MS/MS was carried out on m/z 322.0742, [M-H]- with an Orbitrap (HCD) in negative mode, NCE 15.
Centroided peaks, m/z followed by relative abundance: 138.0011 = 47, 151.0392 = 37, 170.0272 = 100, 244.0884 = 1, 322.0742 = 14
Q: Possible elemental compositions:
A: C10H15ClF5N3O (-2.8 ppm), C18H14ClN3O (-3.3 ppm), C15H17NO5S (-3.9 ppm), C7H19ClFN5O4S (-4.8 ppm); 35 CHNOPSFCl formulas within 5 ppm
Q: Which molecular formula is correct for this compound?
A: C15H17NO5S
Q: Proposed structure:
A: C1(C(=O)Nc2sc(C)cc2C(=O)OC)CC=CCC1C(=O)O
